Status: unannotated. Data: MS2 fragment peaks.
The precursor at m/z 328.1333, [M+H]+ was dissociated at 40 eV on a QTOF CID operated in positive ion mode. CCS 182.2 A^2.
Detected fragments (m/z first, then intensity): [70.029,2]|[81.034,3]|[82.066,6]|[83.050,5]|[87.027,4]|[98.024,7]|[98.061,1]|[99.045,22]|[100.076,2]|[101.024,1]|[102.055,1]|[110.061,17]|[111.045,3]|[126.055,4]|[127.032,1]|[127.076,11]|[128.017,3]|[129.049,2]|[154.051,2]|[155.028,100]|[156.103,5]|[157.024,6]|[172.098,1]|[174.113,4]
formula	C14H21N3O4S
smiles	CCOC(=O)C1(O)CCN(C(=O)Nc2nc(C)c(C)s2)CC1
